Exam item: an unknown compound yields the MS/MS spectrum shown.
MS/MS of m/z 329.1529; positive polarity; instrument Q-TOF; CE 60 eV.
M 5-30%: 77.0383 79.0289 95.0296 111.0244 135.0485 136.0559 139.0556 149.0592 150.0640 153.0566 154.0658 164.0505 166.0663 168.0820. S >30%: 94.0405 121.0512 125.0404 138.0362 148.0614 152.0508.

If [M+H]+ is correct, the neutral compound is 329.1529 - 1.0073 = 328.1456 Da.
The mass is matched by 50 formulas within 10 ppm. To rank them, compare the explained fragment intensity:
C13H18F2N6O2 -0.9 ppm, 100%
C16H17FN6O +2.5 ppm, 100%
C15H21FN2O5 +6.6 ppm, 100%
C13H21FN6OS -7.7 ppm, 100%
C14H22FN4O2P -2.5 ppm, 88%
The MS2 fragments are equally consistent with C16H17FN6O and with C13H18F2N6O2; C16H17FN6O is the formula (+2.5 ppm, RDBE 11).
Peak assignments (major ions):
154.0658 C8H9FNO+, loss of C8H9N5
152.0508 C8H7FNO+, loss of C8H11N5
148.0614 C6H6N5+, loss of C10H12FNO
138.0362 C7H5FNO+, loss of C9H13N5
136.0559 C8H7FN+, loss of C8H11N5O
125.0404 C7H6FO+, loss of C9H12N6
121.0512 C5H5N4+, loss of C11H13FN2O
Matched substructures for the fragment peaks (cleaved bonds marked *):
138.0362 *N(*)c1ccc(F)c(OC)c1
125.0404 *c1ccc(F)c(OC)c1
121.0512 *c1ccc2nncn2n1
Hence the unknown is COc1cc(N2CCN(c3ccc4nncn4n3)CC2)ccc1F, corresponding to C16H17FN6O.
